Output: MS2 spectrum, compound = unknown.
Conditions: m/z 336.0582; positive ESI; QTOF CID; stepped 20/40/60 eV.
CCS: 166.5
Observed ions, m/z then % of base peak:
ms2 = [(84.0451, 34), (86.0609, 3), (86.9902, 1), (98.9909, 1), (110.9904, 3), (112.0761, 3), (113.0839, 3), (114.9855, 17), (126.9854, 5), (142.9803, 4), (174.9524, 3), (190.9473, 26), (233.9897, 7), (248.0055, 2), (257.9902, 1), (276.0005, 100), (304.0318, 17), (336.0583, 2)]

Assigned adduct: [M+H]+. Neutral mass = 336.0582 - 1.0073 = 335.0509 Da.
The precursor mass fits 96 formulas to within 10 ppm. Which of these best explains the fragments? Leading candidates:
C13H19ClNO3PS -0.8 ppm, 100%
C10H17ClF2NO5P +2.5 ppm, 100%
C8H13F4N5OS2 +3.5 ppm, 95%
C12H17NO6S2 +3.6 ppm, 100%
Fragment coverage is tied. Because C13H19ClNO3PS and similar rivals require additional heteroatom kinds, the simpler C12H17NO6S2 is chosen (+3.6 ppm; RDBE 5).
Going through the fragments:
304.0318 C11H14NO5S2+, loss of methanol (CH4O)
276.0005 C9H10NO5S2+, loss of C3H8O
233.9897 C7H8NO4S2+, loss of C5H10O2
190.9473 C5H3O4S2+, loss of C7H15NO2
142.9803 C5H3O3S+, loss of C7H15NO3S
126.9854 C5H3O2S+, loss of C7H15NO4S
84.0451 C4H6NO+, loss of C8H12O5S2
These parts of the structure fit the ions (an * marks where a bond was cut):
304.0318 *CCC1COCCN1S(=O)(=O)c1cc(C(=O)O)cs1
276.0005 *C1COCCN1S(=O)(=O)c1cc(C(=O)O)cs1
233.9897 *CCN(*)S(=O)(=O)c1cc(C(=O)O)cs1
190.9473 *S(=O)(=O)c1cc(C(=O)O)cs1
Result: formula C12H17NO6S2, SMILES COCCC1COCCN1S(=O)(=O)c1cc(C(=O)O)cs1
